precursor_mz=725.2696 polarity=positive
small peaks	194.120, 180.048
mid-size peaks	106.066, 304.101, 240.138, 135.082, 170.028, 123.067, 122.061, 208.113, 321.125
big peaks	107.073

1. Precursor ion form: [2M+H]+
2. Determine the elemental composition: C18H22N2O4S
3. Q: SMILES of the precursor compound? COc1ccc(CCNC(C)=O)cc1S(=O)(=O)N(C)c1ccccc1
4. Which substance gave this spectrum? N-(2-{4-methoxy-3-[methyl(phenyl)sulfamoyl]phenyl}ethyl)acetamide
5. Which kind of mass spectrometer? Bruker timsTOF Pro 2
6. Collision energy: 60 eV
7. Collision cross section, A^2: 251.8
